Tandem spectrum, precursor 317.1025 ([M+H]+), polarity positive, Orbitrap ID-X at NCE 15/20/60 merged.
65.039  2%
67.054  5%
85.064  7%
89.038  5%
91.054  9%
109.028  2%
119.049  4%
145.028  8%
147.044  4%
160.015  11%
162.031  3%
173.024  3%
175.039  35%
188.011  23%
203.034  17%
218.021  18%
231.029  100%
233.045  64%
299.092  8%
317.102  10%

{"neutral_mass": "316.0947", "candidate_formulas": "C12H19F3O4S (-1.2 ppm), C17H16O6 (+1.7 ppm), C9H14FN8O2P (-2.9 ppm), C11H17F4N2O2P (-3.7 ppm), C12H17ClF4N2O (-4.2 ppm); 30 CHNOPSFCl formulas within 5 ppm", "formula": "C17H16O6", "fragments": "233.045 C12H9O5+; 231.029 C12H7O5+; 218.021 C11H6O5+; 188.011 C10H4O4+; 175.039 C10H7O3+", "class": "Phenylpropanoids and polyketides > Coumarins and derivatives > Furanocoumarins", "np_class": "Shikimates and Phenylpropanoids; Coumarins", "smiles": "C=C(C)C(O)COc1c2ccoc2c(OC)c2oc(=O)ccc12", "name": "Apaensin", "reported_from": "Angelica dahurica"}
